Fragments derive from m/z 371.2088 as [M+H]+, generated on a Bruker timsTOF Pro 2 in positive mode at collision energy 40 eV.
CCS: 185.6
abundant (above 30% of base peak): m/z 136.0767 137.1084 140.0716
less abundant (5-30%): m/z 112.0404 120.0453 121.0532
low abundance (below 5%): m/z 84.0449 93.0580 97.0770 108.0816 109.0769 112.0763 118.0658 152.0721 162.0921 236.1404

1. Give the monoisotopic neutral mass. 370.2005
2. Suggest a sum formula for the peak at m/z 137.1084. C8H13N2+
3. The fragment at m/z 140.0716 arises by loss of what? C13H17N3O
4. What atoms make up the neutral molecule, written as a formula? C20H26N4O3
5. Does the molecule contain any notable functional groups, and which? amide; lactam; methoxy; benzene ring; pyrazole
6. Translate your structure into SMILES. COc1ccccc1N1CC(C(=O)NCCCn2nc(C)cc2C)CC1=O
